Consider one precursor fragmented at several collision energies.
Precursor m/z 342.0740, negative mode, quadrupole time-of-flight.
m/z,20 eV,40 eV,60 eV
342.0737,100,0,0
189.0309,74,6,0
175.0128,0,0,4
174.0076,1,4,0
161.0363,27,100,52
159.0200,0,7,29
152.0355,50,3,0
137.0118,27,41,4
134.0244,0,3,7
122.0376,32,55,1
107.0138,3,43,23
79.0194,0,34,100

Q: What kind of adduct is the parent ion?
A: [M-H]-
Q: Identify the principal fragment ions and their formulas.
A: 189.0309 C9H5N2O3-, 161.0363 C8H5N2O2-, 159.0200 C8H3N2O2-, 152.0355 C7H6NO3-, 137.0118 C6H3NO3-, 107.0138 C6H3O2-
Q: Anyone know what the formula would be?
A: C16H13N3O6
Q: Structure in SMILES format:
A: COc1ccc([N+](=O)[O-])c(C(=O)Nc2ccc3c(c2)oc(=O)n3C)c1
